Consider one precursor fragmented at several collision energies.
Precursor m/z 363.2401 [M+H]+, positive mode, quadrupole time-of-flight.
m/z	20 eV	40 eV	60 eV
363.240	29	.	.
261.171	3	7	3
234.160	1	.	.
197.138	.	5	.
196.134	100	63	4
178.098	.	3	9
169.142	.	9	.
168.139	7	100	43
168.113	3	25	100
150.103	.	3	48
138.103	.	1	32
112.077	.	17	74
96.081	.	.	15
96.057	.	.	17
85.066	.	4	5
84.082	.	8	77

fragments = 196.134 C11H18NO2+, 168.139 C10H18NO+, 150.103 C8H12N3+, 138.103 C7H12N3+, 112.077 C6H10NO+, 96.081 C6H10N+, 96.057 C4H6N3+, 84.082 C5H10N+
formula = C19H30N4O3
smiles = CC(C)(C)C(=O)N1CCCC(C(=O)Nc2cc(C3CCOCC3)[nH]n2)C1
name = 1-(2,2-dimethylpropanoyl)-N-[5-(oxan-4-yl)-1H-pyrazol-3-yl]piperidine-3-carboxamide
